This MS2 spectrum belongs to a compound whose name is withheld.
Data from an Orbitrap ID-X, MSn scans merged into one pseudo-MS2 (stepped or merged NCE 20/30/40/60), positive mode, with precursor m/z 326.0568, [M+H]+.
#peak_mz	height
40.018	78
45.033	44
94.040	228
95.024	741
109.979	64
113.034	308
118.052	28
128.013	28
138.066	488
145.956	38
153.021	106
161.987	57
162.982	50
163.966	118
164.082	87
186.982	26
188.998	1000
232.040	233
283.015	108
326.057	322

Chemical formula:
C13H13Cl2N5O
Annotated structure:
O=C(c1ccn[nH]1)N1CCN(c2ncc(Cl)cc2Cl)CC1
